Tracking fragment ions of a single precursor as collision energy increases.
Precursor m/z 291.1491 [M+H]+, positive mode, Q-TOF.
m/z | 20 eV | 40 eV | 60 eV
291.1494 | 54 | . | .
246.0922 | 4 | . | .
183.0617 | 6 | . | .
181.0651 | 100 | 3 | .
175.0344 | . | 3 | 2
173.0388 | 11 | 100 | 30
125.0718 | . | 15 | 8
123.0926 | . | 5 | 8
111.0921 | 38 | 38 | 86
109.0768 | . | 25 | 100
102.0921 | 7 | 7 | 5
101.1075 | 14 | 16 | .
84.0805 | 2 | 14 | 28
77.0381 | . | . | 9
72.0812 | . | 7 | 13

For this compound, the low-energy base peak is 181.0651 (C5H13N2O3S+) and the high-energy base peak is 109.0768 (C6H9N2+).
FORMULA: C11H22N4O3S
NAME: N-[1-(dimethylamino)-3-hydroxypropan-2-yl]-1,3,5-trimethyl-1H-pyrazole-4-sulfonamide
SMILES: Cc1nn(C)c(C)c1S(=O)(=O)NC(CO)CN(C)C
